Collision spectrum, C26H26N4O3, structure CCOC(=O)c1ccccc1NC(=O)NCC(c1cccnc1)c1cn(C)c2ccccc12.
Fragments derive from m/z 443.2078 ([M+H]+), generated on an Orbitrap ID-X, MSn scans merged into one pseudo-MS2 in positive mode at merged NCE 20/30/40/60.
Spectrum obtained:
|n|peak_mz|RelativeIntensity|annotation|
|---|---|---|---|
|1|278.129|100|C17H16N3O+|
|2|222.115|93|C15H14N2+|
|3|207.092|64|C14H11N2+|
|4|206.084|29|C14H10N2+|
|5|120.044|25|C7H6NO+|
|6|235.123|22|C16H15N2+|
|7|65.038|16||
|8|205.076|16|C14H9N2+|
